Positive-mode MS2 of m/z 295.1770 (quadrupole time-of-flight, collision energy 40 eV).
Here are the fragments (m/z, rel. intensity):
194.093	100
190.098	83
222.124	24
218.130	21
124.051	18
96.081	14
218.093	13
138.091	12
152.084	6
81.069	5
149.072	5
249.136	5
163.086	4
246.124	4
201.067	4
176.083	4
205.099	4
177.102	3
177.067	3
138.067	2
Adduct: [M+H]+
Neutral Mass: 294.1692
Fragments: 222.124 C11H16N3O2+; 218.130 C12H16N3O+; 194.093 C9H12N3O2+; 190.098 C10H12N3O+; 124.051 C5H6N3O+
Formula: C14H22N4O3
Rdbe: 6
Groups: amide, alcohol, aniline nitrogen, piperidine, pyrimidine
Smiles: CCOc1cc(N2CCCC(O)(CC(=O)NC)C2)ncn1
